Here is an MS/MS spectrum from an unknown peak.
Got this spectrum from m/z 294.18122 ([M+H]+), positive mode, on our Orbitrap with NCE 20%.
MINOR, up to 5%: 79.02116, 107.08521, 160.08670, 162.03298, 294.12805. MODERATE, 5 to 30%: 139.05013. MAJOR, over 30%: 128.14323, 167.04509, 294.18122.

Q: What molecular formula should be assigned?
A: C15H23N3O3
Q: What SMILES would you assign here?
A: c1(=O)[nH]c(=O)[nH]c(C)c1CC(=O)N1CC(C)CCCC1C
